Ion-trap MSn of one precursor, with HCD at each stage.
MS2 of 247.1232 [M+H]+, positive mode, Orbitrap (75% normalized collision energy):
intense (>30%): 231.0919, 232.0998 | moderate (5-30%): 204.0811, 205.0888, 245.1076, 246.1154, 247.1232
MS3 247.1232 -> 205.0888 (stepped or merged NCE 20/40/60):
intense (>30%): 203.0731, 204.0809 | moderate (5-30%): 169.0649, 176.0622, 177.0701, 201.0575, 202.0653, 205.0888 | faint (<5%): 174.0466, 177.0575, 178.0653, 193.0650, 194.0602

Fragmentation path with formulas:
C17H15N2+ -(C2H4N)-> C15H11N+
Question: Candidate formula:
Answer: C17H14N2
Question: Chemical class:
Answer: Carbazoles
Question: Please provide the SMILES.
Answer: Cc1c2ccncc2c(C)c2c1[nH]c1ccccc12
Question: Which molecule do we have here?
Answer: ellipticine
Question: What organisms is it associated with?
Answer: Ochrosia elliptica, Neisosperma acuminatum and others
